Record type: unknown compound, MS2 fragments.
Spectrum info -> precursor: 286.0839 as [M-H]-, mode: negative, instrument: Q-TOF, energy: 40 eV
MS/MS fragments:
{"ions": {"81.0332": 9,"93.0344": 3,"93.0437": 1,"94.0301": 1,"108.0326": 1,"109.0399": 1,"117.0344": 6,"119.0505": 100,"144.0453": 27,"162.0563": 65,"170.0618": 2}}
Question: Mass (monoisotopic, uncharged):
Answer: 287.0906
Question: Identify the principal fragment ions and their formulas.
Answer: 162.0563 C9H8NO2-; 144.0453 C9H6NO-; 119.0505 C8H7O-
Question: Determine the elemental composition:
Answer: C14H13N3O4
Question: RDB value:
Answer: 10
Question: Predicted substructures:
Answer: carboxylic acid, amide, benzene ring, pyrazole
Question: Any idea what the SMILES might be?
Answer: C(C(=O)O)n1ccc(NC(=O)C2Cc3ccccc3O2)n1
Question: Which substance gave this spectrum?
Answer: 2-[3-(2,3-dihydro-1-benzofuran-2-amido)-1H-pyrazol-1-yl]acetic acid
